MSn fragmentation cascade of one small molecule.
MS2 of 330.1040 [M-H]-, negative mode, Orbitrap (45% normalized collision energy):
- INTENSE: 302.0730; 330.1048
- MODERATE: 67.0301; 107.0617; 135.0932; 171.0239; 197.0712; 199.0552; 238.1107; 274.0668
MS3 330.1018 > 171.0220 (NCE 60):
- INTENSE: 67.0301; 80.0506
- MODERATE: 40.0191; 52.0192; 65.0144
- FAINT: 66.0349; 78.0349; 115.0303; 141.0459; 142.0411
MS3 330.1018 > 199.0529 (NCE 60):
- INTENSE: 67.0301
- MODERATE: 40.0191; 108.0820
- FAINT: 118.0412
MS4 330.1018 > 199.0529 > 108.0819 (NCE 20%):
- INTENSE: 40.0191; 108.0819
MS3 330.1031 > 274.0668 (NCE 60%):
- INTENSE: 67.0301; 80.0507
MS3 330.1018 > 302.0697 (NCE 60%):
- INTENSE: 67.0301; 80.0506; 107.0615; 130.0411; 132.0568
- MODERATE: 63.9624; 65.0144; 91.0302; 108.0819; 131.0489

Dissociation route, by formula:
C15H16N5O2S- -(C2H4N2)-> C13H12N3O2S-
C15H16N5O2S- -(C2H4)-> C13H12N5O2S-
formula: C15H17N5O2S
smiles: O=S(=O)(Nc1cccc2cn[nH]c12)c1ccnn1CC1CCC1
